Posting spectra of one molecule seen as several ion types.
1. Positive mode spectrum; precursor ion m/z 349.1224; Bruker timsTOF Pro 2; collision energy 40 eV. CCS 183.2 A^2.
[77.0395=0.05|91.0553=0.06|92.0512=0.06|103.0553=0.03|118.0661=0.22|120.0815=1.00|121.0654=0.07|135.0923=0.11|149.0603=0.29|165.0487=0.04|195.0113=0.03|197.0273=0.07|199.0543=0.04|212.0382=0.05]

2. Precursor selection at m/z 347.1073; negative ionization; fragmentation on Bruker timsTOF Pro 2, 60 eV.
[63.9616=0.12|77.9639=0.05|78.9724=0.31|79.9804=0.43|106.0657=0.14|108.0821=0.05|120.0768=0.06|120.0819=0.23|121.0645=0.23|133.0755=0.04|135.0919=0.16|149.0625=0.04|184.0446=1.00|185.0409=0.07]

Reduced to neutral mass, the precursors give 348.1151 from 349.1224 as [M+H]+, 348.1146 from 347.1073 as [M-H]-.
1. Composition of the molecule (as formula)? C17H20N2O4S
2. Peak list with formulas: from the [M+H]+ precursor, 149.0603 C9H9O2+; 135.0923 C8H11N2+; 121.0654 C8H9O+; 120.0815 C8H10N+; 118.0661 C8H8N+
3. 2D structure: CCc1cccnc1CNS(=O)(=O)c1cc(C(=O)O)cc(C)c1C
